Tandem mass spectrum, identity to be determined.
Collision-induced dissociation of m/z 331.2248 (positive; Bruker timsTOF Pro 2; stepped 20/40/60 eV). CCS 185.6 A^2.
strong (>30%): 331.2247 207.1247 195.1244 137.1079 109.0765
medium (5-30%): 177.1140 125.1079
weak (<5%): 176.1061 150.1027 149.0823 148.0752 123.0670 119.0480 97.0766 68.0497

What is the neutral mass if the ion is [M+H]+? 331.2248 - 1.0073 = 330.2175 Da.
formula_candidates=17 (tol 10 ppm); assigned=C17H26N6O; error=+2.2 ppm; rdbe=8
Key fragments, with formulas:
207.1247 C10H15N4O+, loss of C7H12N2
195.1244 C9H15N4O+, loss of C8H12N2
177.1140 C9H13N4+, loss of C8H14N2O
137.1079 C8H13N2+, loss of C9H14N4O
125.1079 C7H13N2+, loss of C10H14N4O
109.0765 C6H9N2+, loss of C11H18N4O
68.0497 C4H6N+, loss of C13H21N5O
Likely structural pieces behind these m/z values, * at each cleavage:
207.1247 *CNc1cc(N2CCCC2CO)ncn1
195.1244 *Nc1cc(N2CCCC2CO)ncn1
137.1079 *Cc1c(C)nn(CC)c1C
125.1079 *c1c(C)nn(CC)c1C
Result: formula C17H26N6O, SMILES CCn1nc(C)c(CNc2cc(N3CCCC3CO)ncn2)c1C
